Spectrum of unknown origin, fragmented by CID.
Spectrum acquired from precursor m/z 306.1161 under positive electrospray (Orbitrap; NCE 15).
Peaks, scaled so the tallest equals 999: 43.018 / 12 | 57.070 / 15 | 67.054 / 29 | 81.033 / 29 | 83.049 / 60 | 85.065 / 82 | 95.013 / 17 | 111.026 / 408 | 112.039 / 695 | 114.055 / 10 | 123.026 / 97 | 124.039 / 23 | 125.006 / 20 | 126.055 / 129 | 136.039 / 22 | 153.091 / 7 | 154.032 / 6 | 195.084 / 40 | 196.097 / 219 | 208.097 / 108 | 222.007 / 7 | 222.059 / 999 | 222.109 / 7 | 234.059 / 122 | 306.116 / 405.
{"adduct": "[M+H]+", "formula": "C16H19NO3S", "groups": "amide; furan; thiophene", "smiles": "O=C(c1ccco1)N(CCc1cccs1)C1CCOCC1"}
